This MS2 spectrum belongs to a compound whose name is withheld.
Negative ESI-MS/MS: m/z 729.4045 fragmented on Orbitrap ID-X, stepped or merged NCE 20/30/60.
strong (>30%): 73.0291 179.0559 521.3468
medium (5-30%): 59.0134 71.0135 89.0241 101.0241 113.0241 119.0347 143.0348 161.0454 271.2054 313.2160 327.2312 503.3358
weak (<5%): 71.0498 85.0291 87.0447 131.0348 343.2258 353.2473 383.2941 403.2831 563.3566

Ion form [M+HCOO]-; neutral M computed as 729.4045 - 44.9982 = 684.4063.
5 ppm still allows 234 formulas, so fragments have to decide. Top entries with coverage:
C38H54F2N4O5 +0.1 ppm, 100%
C40H60O7S +0.5 ppm, 100%
C32H56N6O10 +0.7 ppm, 100%
C36H60O12 -3.2 ppm, 100%
Tied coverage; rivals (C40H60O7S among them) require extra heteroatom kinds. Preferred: C36H60O12, -3.2 ppm, RDBE 7.
Product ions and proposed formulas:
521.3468 C30H49O7-, loss of C7H12O7
179.0559 C6H11O6-, loss of C31H50O8
89.0241 C3H5O3-, loss of C34H56O11
73.0291 C3H5O2-, loss of C34H56O12
59.0134 C2H3O2-, loss of C35H58O12; acetate or sugar cross-ring ion
Cleavage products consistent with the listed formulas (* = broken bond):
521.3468 *OC(=O)C1(C)C(O)CC(O)C23CC24CCC2(C)C(C(C)CC(O)C(O)C(C)(C)O)CCC2(C)C4CCC13
179.0559 *OC1OC(CO)C(O)C(O)C1O
Result: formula C36H60O12, SMILES CC(CC(O)C(O)C(C)(C)O)C1CCC2(C)C3CCC4C(C)(C(=O)OC5OC(CO)C(O)C(O)C5O)C(O)CC(O)C45CC35CCC12C
